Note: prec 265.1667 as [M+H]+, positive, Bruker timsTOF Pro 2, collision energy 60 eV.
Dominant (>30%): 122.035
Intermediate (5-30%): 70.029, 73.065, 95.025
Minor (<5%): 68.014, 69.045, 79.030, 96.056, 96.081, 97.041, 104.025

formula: C13H20N4O2
smiles: CC1(C)CN(C(=O)Nc2ccncn2)CC(C)(C)O1
